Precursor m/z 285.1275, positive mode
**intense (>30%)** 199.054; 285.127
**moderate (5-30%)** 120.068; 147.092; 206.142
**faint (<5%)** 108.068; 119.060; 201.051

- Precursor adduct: [M+H]+
- Deduce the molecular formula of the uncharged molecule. C13H20N2O3S
- What's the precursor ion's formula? C13H21N2O3S+
- Number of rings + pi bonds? 5
- Which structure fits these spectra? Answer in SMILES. CN(CC1CCCOC1)c1ccc(S(C)(=O)=O)cn1
- MS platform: Bruker timsTOF Pro 2
- Collision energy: stepped 20/40/60 eV
- Collision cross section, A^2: 166.6
